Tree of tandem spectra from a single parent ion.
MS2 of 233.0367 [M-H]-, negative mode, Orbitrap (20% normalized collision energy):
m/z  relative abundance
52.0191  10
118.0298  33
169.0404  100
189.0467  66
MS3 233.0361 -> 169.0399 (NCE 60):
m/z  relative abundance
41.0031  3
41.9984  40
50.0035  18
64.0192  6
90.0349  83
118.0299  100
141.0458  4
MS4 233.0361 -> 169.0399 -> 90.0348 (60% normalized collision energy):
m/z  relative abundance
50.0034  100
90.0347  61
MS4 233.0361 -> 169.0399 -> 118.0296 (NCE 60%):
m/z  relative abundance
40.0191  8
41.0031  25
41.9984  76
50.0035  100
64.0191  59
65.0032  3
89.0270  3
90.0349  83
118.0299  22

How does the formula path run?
C11H6FN2O3- -(CHFO2)-> C10H5N2O- -(C3HN)-> C7H4NO-
Formula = C11H7FN2O3
Name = 1-(2-FLUOROPHENYL)-6-OXO-1,6-DIHYDROPYRIDAZINE-3-CARBOXYLIC ACID
Smiles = O=C(O)c1ccc(=O)n(-c2ccccc2F)n1
